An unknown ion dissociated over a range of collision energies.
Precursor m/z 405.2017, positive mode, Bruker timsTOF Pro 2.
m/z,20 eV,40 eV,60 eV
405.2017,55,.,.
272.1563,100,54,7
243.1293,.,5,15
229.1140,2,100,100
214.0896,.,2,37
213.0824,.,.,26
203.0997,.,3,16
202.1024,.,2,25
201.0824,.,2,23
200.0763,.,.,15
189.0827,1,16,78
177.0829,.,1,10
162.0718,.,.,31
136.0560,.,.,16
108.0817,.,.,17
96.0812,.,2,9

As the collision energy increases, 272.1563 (C16H19FN3+) gives way to 229.1140 (C14H14FN2+) as the dominant ion.
- Which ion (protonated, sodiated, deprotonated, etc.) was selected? [M+H]+
- Which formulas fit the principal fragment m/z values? 272.1563 C16H19FN3+, 243.1293 C15H16FN2+, 229.1140 C14H14FN2+, 213.0824 C13H10FN2+, 203.0997 C12H12FN2+, 202.1024 C13H13FN+, 201.0824 C12H10FN2+, 189.0827 C11H10FN2+
- Best-fit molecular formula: C20H23F3N6
- Give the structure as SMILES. CC1(C)Cc2c(cnn2-c2ccccc2F)CN(Cc2ncnn2CC(F)F)C1
